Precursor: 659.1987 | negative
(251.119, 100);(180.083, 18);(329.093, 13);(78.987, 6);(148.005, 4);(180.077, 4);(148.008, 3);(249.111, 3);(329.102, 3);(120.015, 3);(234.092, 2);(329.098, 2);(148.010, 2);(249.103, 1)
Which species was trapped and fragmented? [2M-H]-. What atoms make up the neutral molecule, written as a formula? C17H18N2O3S. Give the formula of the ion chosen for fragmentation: C34H35N4O6S2-. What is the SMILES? CC(NS(C)(=O)=O)C(=O)Nc1ccc2c(c1)Cc1ccccc1-2. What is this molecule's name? N-(9H-fluoren-2-yl)-2-methanesulfonamidopropanamide. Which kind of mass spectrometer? Bruker timsTOF Pro 2. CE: 60 eV. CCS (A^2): 242.5.
